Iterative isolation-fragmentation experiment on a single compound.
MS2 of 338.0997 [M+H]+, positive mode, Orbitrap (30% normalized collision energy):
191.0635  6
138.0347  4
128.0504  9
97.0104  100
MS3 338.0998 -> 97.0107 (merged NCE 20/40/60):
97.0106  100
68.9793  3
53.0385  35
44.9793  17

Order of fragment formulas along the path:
C15H20N3O2S2+ -(C10H15N3O2S)-> C5H5S+
1. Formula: C15H19N3O2S2
2. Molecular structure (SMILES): CS(=O)(=O)c1ccc(N2CCN(Cc3cccs3)CC2)nc1
